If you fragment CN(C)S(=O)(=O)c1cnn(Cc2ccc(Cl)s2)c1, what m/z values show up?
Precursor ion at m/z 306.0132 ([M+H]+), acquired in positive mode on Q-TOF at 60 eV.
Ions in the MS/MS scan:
MAJOR | 130.972 [C5H4ClS+]
MODERATE | 78.941 87.000 94.995 [C5H3S+]
MINOR | 96.003 [C5H4S+]
CCS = 166.3
